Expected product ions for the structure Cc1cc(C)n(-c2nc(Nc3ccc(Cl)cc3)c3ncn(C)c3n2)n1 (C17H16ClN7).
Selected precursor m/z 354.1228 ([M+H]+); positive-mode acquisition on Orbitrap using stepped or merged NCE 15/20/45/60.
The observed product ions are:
strong (>30%): 223.085 [C12H9N5+] 258.054 [C12H9ClN5+] 354.123 [C17H17ClN7+]
medium (5-30%): 97.076 [C5H9N2+] 190.017
weak (<5%): 42.034 121.051 129.010 138.010 139.006 148.062 [C6H6N5+] 195.066 196.074 222.078 [C12H8N5+] 243.031 [C11H6ClN5+] 277.120
